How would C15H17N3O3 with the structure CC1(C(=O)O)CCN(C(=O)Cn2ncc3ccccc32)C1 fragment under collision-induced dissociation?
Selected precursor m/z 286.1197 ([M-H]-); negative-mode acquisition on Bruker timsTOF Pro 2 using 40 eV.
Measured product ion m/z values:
short	77.0390 104.0514
medium	102.0340 117.0479
tall	128.0718 131.0616
